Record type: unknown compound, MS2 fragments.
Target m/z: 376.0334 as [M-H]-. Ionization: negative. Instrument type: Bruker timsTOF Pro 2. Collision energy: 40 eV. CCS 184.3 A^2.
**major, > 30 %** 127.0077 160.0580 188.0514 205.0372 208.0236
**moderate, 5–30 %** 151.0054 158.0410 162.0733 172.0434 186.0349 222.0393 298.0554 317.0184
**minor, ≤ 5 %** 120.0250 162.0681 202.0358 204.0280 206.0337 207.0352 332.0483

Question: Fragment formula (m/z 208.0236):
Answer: C10H7FNOS-
Question: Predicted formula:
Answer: C17H13ClFN3O2S
Question: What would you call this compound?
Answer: N-(5-chloropyridin-2-yl)-2-[4-(4-fluorophenyl)-5-methyl-2-oxo-2,3-dihydro-1,3-thiazol-3-yl]acetamide
Question: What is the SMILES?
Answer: Cc1sc(=O)n(CC(=O)Nc2ccc(Cl)cn2)c1-c1ccc(F)cc1
